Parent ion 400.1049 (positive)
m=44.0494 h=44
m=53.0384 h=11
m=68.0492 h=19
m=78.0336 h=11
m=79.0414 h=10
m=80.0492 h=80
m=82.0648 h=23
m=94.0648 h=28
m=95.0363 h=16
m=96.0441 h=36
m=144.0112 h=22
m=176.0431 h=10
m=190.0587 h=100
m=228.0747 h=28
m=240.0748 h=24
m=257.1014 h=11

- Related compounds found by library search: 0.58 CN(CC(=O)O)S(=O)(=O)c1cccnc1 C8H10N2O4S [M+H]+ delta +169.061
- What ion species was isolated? [M+H]+
- what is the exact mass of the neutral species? 399.0977
- Possible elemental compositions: C16H16F3N5O2S (-0.1 ppm), C14H19ClN7O3P (+0.2 ppm), C21H13F4N3O (-4.6 ppm), C15H21ClF3N3O2S (-4.7 ppm); 84 CHNOPSFCl formulas within 5 ppm
- Composition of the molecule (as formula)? C16H16F3N5O2S
- Which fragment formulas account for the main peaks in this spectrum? 190.0587 C7H7F3N3+, 80.0492 C5H6N+, 44.0494 C2H6N+
- 2D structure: O=S(=O)(c1cccnc1)N1CC2CN(c3nccc(C(F)(F)F)n3)CC2C1
- MS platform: Orbitrap ID-X
- CE: 60% (normalized)
